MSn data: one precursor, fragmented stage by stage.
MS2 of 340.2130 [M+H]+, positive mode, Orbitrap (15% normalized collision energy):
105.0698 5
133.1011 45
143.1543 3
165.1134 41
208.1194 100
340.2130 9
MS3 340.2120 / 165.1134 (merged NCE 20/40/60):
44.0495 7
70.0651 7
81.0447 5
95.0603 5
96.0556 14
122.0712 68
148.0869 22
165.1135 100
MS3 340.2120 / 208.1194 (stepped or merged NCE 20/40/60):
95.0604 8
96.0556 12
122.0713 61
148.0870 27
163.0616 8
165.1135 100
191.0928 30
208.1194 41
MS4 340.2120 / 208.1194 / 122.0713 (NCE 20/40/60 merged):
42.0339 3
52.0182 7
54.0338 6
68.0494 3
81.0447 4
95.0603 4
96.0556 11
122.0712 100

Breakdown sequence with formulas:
C19H26N5O+, minus C11H13NO gives C8H13N4+
C19H26N5O+, minus C10H12 gives C9H14N5O+, minus C3H6N2O gives C6H8N3+
Formula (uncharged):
C19H25N5O
Which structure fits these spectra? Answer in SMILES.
CCC(NC(=O)N1CCN(c2cccnn2)CC1)c1ccc(C)cc1
